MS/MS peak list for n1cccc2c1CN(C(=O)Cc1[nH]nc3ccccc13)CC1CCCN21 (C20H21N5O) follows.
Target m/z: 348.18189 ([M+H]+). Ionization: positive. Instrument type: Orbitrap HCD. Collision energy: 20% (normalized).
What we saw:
348.18182 837
240.11333 24
190.13390 999
173.10757 51
159.05527 79
82.06502 33
